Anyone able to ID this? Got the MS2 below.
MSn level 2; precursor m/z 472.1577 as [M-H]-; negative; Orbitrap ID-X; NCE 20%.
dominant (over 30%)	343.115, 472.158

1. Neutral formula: C20H23N7O7
2. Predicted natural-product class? Alkaloids / Pseudoalkaloids / pteridine alkaloids
3. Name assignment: Calcium levofolinate
4. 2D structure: Nc1nc(=O)c2c([nH]1)NCC(CNc1ccc(C(=O)NC(CCC(=O)O)C(=O)O)cc1)N2C=O
5. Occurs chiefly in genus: Homo
